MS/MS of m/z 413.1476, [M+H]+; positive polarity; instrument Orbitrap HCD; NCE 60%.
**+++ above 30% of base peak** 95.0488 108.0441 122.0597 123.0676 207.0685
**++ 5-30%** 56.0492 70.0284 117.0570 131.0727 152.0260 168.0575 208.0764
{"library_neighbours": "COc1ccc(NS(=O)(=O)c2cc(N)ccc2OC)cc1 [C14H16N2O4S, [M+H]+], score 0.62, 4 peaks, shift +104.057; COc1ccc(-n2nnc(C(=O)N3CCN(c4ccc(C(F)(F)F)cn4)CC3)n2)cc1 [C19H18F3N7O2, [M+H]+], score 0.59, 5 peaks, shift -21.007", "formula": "C20H21ClN6O2", "precursor_ion": "C20H22ClN6O2+", "rdbe": "13", "groups": "amide; methoxy; aniline nitrogen; benzene ring; piperazine; aryl chloride", "smiles": "COc1ccc(-n2nnc(C(=O)N3CCN(c4cc(Cl)ccc4C)CC3)n2)cc1"}
